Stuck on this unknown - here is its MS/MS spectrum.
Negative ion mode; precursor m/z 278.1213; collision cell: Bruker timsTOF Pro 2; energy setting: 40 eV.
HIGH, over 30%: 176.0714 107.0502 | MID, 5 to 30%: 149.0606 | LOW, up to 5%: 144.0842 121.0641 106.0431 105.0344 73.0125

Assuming [M-H]-, what neutral mass results? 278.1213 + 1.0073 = 279.1286 Da.
Mass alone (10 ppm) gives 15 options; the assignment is C15H21NO2S, error -2.6 ppm, RDBE 6.
Annotated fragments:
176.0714 C10H10NO2-, loss of C5H10S
149.0606 C9H9O2-, loss of C6H11NS
144.0842 C7H14NS-, loss of C8H6O2
107.0502 C7H7O-, loss of C8H13NOS
106.0431 C7H6O-, loss of C8H14NOS
Everything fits Cc1ccc(O)c(C(=O)N2CCSC(C)(C)CC2)c1, a C15H21NO2S molecule.
